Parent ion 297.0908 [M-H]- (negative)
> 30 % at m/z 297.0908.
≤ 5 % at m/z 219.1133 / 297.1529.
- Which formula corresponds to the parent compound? C13H18N2O4S
- Best-matching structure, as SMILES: CS(=O)(=O)Nc1ccc(C(=O)NCC2(O)CCC2)cc1
- Which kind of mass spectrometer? Orbitrap ID-X
- Energy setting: NCE 20
